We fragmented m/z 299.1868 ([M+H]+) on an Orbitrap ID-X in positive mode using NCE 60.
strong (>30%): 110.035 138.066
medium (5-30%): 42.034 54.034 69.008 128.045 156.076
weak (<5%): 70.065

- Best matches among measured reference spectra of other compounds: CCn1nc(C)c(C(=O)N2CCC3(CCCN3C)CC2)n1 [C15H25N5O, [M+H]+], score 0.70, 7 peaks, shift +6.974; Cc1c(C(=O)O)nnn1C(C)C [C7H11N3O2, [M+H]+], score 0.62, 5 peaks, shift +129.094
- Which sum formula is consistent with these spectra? C17H22N4O
- Product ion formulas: 138.066 C6H8N3O+, 110.035 C4H4N3O+, 70.065 C4H8N+, 54.034 C3H4N+, 42.034 C2H4N+
- double_bond_equivalents: 9
- Which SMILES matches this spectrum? CCn1nc(C)c(C(=O)N2CCCCCc3ccccc32)n1
